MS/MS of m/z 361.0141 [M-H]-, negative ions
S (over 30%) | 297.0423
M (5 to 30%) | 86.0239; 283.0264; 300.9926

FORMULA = C17H12Cl2N2O3
FRAGMENTS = 297.0423 C16H10ClN2O2-, 283.0264 C15H8ClN2O2-, 86.0239 C3H4NO2-
CLASS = Organoheterocyclic compounds > Benzodiazepines > 1,4-benzodiazepines
SMILES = CC(=O)OC1N=C(c2ccccc2Cl)c2cc(Cl)ccc2NC1=O
NAME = Lorazepam acetate
INSTRUMENT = Orbitrap ID-X
COLLISION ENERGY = 20% (normalized)
